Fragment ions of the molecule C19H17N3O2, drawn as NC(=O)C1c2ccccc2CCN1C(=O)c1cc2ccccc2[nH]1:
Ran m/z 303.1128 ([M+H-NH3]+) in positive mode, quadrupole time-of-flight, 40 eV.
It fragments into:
BEGIN PEAKS
(89.039,5) "C7H5+"
(116.051,8) "C8H6N+"
(117.059,2) "C8H7N+"
(132.081,100) "C9H10N+"
(144.046,46) "C9H6NO+"
END PEAKS
Collision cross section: 174.8
